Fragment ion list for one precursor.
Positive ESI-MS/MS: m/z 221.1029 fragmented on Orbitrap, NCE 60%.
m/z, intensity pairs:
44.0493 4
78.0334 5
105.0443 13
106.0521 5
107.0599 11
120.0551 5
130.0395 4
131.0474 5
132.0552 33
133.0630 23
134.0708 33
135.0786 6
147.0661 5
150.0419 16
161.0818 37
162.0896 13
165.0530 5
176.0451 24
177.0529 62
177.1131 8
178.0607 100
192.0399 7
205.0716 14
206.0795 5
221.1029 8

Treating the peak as [M+H]+ leaves a neutral of 221.1029 - 1.0073 = 220.0956 Da.
A 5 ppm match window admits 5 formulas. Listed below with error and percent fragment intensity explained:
C10H20OS2 +0.3 ppm, 0%
C10H12N4O2 -1.8 ppm, 98%
C5H13ClN8 +2.1 ppm, 1%
C5H12F4N4O +4.1 ppm, 3%
C9H16O6 +4.2 ppm, 0%
Fragment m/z 161.0818 (C8H9N4+) is derivable from C10H12N4O2 only; C5H12F4N4O lacks the atoms for it.
C10H12N4O2 was retained as the molecular formula: -1.8 ppm, RDBE 7, best fragment agreement.
What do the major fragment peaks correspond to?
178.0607 C8H8N3O2+, loss of C2H5N
177.0529 C8H7N3O2+, loss of C2H6N
176.0451 C8H6N3O2+, loss of dimethylamine or ethylamine (C2H7N)
161.0818 C8H9N4+, loss of C2H4O2
134.0708 C7H8N3+, loss of C3H5NO2
133.0630 C7H7N3+, loss of C3H6NO2
132.0552 C7H6N3+, loss of C3H7NO2
Fragment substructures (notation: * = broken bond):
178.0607 *c1ncnc2c1cc(C(=O)O)n2C
177.0529 *c1ncnc2c1cc(C(=O)O)n2C
176.0451 *c1ncnc2c1cc(C(=O)O)n2C
134.0708 *c1ncnc2c1cc(*)n2C
Which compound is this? 4-(dimethylamino)-7-methyl-7H-pyrrolo[2,3-d]pyrimidine-6-carboxylic acid, C10H12N4O2, SMILES CN(C)c1ncnc2c1cc(C(=O)O)n2C.
